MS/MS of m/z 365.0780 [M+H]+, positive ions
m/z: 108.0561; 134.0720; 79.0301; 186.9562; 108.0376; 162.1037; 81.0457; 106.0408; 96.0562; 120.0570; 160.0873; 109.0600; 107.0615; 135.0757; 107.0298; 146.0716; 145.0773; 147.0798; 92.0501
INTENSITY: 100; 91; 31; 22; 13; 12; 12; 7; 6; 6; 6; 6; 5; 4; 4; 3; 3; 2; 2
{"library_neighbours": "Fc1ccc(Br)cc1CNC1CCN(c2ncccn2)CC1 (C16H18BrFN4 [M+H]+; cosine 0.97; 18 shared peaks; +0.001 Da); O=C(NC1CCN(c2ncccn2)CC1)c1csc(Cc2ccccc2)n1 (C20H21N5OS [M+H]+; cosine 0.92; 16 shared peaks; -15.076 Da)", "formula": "C16H18BrFN4", "smiles": "Fc1cc(Br)ccc1CNC1CCN(c2ncccn2)CC1", "instrument": "Bruker timsTOF Pro 2", "collision_energy": "60 eV", "ccs": "176.7"}
